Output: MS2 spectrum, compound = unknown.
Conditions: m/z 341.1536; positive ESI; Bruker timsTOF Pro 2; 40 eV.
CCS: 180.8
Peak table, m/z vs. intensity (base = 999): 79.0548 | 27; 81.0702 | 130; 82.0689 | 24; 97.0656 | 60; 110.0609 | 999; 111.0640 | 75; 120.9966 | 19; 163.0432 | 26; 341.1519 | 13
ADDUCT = [M+H]+
FORMULA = C16H24N2O4S
SMILES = Cc1ncccc1OC1CCN(S(=O)(=O)CCC2CCCO2)C1
